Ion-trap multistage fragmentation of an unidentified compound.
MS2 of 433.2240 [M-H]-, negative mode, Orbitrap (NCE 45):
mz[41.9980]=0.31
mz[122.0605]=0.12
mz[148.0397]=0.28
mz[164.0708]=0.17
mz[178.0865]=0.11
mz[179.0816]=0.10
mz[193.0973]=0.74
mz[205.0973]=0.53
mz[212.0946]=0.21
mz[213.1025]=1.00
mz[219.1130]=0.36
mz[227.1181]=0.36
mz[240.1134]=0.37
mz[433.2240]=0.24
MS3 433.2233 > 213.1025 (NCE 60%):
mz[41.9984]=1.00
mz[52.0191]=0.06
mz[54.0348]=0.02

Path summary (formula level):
C25H29N4O3- -(C12H16N2O2)-> C13H13N2O-
What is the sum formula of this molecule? C25H30N4O3. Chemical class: Carboxylic acids and derivatives. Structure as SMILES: c1c(C2=NC3(CCN(CC(=O)NCc4cccc(OC)c4)CC3)NC2=O)ccc(C)c1C.
